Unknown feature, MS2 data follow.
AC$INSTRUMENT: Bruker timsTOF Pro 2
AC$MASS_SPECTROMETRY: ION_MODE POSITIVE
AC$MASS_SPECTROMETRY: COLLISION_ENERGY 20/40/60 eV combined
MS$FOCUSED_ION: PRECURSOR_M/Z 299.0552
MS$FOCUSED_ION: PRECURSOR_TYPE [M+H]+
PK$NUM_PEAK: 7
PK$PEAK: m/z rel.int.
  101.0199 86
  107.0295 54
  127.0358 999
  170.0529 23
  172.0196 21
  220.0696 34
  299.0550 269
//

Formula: C14H12F2O3S
Smiles: CS(=O)(=O)c1ccc(OCc2cccc(F)c2F)cc1
Name: 1,2-difluoro-3-[(4-methanesulfonylphenoxy)methyl]benzene
